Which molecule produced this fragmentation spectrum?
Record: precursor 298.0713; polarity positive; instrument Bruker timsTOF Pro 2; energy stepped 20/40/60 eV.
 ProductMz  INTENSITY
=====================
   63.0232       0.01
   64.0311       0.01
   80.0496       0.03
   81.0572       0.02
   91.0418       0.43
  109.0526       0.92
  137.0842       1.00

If [M+H]+ is correct, the neutral compound is 298.0713 - 1.0073 = 297.0640 Da.
Accurate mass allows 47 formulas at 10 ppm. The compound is C14H13F2NO2S (+1.7 ppm, 8 rings plus double bonds).
Given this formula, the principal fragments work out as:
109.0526 C6H7NO+, loss of C8H7F2OS
91.0418 C6H5N+, loss of C8H9F2O2S
80.0496 C5H6N+, loss of C9H8F2O2S
The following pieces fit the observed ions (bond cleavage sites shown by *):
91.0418 *Cc1cccc(*)n1
80.0496 *c1cccc(*)n1
ID: CCOc1cccc(CS(=O)c2cc(F)ccc2F)n1  FORMULA: C14H13F2NO2S
Mirror-image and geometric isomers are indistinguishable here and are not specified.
